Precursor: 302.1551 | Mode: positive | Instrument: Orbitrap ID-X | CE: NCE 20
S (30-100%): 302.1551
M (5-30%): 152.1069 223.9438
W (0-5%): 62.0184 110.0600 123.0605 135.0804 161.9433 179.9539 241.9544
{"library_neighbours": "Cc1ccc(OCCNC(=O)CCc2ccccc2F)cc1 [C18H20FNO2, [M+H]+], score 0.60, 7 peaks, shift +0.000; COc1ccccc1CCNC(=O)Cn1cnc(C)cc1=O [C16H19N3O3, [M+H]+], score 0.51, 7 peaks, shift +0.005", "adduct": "[M+H]+", "candidate_formulas": "C18H20FNO2 (+0.1 ppm), C10H22ClF2N5O (-0.9 ppm), C8H18F3N7O2 (+1.4 ppm); 13 CHNOPSFCl formulas within 5 ppm", "formula": "C18H20FNO2", "smiles": "COc1c(C)cc(NC(=O)CCc2ccccc2F)cc1C"}
